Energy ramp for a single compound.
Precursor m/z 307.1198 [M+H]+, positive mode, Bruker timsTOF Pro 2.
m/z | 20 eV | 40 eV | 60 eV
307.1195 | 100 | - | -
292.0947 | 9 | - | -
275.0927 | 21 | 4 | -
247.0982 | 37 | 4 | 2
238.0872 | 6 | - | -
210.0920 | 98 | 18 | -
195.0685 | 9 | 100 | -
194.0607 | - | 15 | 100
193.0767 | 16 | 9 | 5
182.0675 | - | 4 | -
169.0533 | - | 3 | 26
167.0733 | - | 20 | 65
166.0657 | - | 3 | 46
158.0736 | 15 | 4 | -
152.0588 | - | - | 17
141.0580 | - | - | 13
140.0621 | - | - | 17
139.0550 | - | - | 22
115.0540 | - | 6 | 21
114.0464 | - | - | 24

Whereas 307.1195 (C17H15N4O2+) is the most intense fragment under gentle conditions, 194.0607 (C13H8NO+) prevails under harsh ones.
Fragmentation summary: 275.0927 C16H11N4O+, 247.0982 C15H11N4+, 210.0920 C14H12NO+, 194.0607 C13H8NO+, 167.0733 C12H9N+, 166.0657 C12H8N+, 140.0621 C11H8+, 139.0550 C11H7+
Determine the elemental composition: C17H14N4O2
Translate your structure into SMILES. COc1ccc2ccccc2c1-c1cc(Cn2cncn2)on1
